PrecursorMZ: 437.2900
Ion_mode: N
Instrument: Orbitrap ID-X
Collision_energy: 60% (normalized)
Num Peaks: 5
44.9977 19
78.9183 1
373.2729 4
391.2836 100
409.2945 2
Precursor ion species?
[M+HCOO]-
Q: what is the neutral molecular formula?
C24H40O4
Major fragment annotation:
391.2836 C24H39O4-, 373.2729 C24H37O3-, 44.9977 CHO2-
NPClassifier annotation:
Terpenoids > Steroids
Which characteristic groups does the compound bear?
carboxylic acid, alcohol, steroid-type tetracycle
Structure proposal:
CC(CCC(=O)O)C1CCC2C3C(O)CC4CC(O)CCC4(C)C3CCC12C
